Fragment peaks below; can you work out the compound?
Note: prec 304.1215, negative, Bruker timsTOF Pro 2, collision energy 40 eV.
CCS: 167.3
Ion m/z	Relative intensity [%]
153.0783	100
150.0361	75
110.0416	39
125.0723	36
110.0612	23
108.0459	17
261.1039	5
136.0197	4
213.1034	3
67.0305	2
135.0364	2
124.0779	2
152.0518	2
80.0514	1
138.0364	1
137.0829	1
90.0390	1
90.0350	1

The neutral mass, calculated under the [M-H]- assumption, is 304.1215 + 1.0073 = 305.1288 Da.
Elemental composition C14H16FN5O2 (-0.1 ppm, RDBE 9), picked from 30 formulas within 10 ppm.
Candidate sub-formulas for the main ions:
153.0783 C6H9N4O-, loss of C8H6FNO
150.0361 C8H5FNO-, loss of C6H10N4O
110.0416 C6H5FN-, loss of C8H10N4O2
Structural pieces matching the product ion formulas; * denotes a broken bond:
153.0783 *n1nnnc1C1CCOCC1
150.0361 *CC(=O)Nc1cccc(F)c1
110.0416 *Nc1cccc(F)c1
Hence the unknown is c1c(F)cccc1NC(=O)Cn1nnnc1C1CCOCC1, corresponding to C14H16FN5O2.
